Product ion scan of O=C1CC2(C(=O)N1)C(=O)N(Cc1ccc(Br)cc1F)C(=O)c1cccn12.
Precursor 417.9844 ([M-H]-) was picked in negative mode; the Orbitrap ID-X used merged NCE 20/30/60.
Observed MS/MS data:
m/z 41.9982, I 13.0; m/z 78.9185, I 100.0
m/z 112.0203, I 8.3; m/z 160.0277, I 11.3
m/z 188.0225, I 76.0; m/z 217.9607, I 9.8
m/z 233.9558, I 9.6; m/z 253.9618, I 21.5
m/z 261.9501, I 13.3; m/z 281.9564, I 10.2
m/z 282.9872, I 13.5; m/z 326.9763, I 11.4
m/z 346.9820, I 10.3; m/z 374.9770, I 88.5
m/z 417.9827, I 29.9
